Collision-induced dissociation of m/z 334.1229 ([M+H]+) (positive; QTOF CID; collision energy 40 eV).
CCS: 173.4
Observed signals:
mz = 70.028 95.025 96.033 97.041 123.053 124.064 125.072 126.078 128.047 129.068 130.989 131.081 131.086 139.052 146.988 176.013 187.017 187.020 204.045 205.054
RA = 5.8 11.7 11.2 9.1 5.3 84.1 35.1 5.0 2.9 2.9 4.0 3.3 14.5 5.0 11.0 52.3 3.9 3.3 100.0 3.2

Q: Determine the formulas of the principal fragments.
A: 130.989 C3H3N2O2S+; 123.053 C6H7N2O+
Q: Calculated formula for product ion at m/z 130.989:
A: C3H3N2O2S+
Q: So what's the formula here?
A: C16H19N3O3S
Q: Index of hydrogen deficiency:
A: 9
Q: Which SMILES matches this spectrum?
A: O=S(=O)(NC1CCCc2ccccc21)c1cnn2c1OCCC2
